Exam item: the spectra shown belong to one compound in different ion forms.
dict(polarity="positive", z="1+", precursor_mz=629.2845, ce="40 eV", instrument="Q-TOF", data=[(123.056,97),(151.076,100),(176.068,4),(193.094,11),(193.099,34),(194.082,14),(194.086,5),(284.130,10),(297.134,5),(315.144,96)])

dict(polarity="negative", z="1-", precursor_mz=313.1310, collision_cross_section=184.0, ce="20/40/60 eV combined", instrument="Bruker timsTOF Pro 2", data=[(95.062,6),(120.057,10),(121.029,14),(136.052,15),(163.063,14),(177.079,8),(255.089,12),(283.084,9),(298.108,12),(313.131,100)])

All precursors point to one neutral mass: 314.1386 from 629.2845 as [2M+H]+, 314.1383 from 313.1310 as [M-H]-.
1. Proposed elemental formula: C16H18N4O3
2. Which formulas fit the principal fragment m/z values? from the [M-H]- precursor, 298.108 C15H14N4O3-, 283.084 C14H11N4O3-, 255.089 C13H11N4O2-, 163.063 C7H7N4O-, 121.029 C7H5O2-
3. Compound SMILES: CCc1cc(-c2nc(Cc3ccc(OC)c(OC)c3)no2)n[nH]1
